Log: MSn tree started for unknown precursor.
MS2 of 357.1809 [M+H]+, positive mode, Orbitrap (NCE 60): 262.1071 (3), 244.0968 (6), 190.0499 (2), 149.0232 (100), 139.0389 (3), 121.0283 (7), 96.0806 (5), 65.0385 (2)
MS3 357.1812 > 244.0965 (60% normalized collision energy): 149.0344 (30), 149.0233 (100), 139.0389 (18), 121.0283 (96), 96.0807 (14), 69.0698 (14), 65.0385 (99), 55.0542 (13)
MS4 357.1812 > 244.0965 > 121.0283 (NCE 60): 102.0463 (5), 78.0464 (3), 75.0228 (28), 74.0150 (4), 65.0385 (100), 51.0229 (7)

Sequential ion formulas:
C20H25N2O4+ -(C6H11NO)-> C14H14NO3+ -(C7H9NO)-> C7H5O2+
Formula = C20H24N2O4
Smiles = O=C1CCCCCN1C(=O)c1cccc(C(=O)N2CCCCCC2=O)c1
